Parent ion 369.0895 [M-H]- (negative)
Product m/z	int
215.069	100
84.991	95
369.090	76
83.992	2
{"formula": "C17H17F3N2O2S", "fragments": "215.069 C11H10F3O-, 84.991 CF3O-", "groups": "amide, benzene ring, thiazole, trifluoromethyl", "smiles": "CC(NC(=O)C1(c2cccc(OC(F)(F)F)c2)CCC1)c1nccs1", "instrument": "Bruker timsTOF Pro 2", "collision_energy": "20/40/60 eV combined", "ccs": "181.2"}
